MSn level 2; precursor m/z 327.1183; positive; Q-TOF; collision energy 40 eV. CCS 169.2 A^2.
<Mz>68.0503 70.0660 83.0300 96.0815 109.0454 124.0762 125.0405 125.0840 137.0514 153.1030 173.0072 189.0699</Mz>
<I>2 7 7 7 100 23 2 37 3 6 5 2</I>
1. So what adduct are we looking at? [M+H]+
2. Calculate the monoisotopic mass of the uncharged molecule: 326.1100
3. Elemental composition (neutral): C15H19FN2O3S
4. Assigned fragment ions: 125.0840 C7H11NO+, 124.0762 C7H10NO+, 109.0454 C7H6F+, 96.0815 C6H10N+, 70.0660 C4H8N+
5. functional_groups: lactam; sulfonamide; benzene ring; aryl fluoride
6. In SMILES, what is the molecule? C=CCN1CCC(N(C)S(=O)(=O)c2ccc(F)cc2C)C1=O
